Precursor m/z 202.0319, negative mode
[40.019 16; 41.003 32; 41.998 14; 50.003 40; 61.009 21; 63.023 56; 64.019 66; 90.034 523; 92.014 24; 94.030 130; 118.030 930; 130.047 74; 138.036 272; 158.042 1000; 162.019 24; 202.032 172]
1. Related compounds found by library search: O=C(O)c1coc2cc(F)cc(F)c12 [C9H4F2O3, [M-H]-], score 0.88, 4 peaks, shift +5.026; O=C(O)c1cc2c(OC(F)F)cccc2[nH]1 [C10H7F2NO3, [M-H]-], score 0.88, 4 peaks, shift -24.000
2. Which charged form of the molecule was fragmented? [M-H]-
3. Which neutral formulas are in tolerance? C6H9F4NS (0.0 ppm), C5H12Cl2FN3 (-0.3 ppm), C8H7F2NO3 (-1.1 ppm), C11H6FNO2 (+4.5 ppm)
4. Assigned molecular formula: C8H7F2NO3
5. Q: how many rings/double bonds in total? 5
6. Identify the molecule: 1-(2,2-difluoroethyl)-2-oxo-1,2-dihydropyridine-4-carboxylic acid
7. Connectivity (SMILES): O=C(O)c1ccn(CC(F)F)c(=O)c1
8. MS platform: Orbitrap ID-X
9. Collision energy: NCE 20/30/60 merged
